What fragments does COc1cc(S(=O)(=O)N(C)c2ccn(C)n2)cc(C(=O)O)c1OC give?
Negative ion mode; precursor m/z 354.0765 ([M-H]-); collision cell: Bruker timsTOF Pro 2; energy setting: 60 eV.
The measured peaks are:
strong (>30%): 95.0492 110.0726
medium (5-30%): 92.0262
weak (<5%): 63.9631 94.0412 105.0347 107.0505 171.0126
Ion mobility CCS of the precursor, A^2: 185.9
